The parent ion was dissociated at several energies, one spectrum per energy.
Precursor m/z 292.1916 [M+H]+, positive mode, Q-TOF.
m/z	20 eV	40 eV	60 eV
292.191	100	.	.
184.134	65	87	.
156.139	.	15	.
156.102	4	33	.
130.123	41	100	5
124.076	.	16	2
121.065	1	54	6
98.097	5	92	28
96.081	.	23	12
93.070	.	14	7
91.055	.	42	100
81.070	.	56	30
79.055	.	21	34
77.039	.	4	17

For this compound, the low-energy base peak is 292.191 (C17H26NO3+) and the high-energy base peak is 91.055 (C7H7+).
FRAGMENTS: 184.134 C10H18NO2+; 156.139 C9H18NO+; 156.102 C8H14NO2+; 130.123 C7H16NO+; 124.076 C7H10NO+; 121.065 C8H9O+; 98.097 C6H12N+; 96.081 C6H10N+
FORMULA: C17H25NO3
SMILES: O(C)CC1(C)CCN(C(=O)CCOc2cccc(C)c2)C1
